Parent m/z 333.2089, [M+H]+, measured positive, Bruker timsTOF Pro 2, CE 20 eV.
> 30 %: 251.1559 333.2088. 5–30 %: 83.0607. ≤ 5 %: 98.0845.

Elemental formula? C18H25FN4O. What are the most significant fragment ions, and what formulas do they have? 251.1559 C14H20FN2O+; 83.0607 C4H7N2+. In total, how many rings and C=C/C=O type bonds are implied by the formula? 8. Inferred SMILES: C1CN(C)C(c2nccn2C)CN1CC(O)Cc1ccc(F)cc1. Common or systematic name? 1-(4-fluorophenyl)-3-[4-methyl-3-(1-methyl-1H-imidazol-2-yl)piperazin-1-yl]propan-2-ol.
